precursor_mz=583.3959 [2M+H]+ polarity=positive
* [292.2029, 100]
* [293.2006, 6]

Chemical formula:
C16H25N3O2
Fragment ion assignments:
292.2029 C16H26N3O2+
MS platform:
Bruker timsTOF Pro 2
Energy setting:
20 eV
Collision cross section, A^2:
259.6
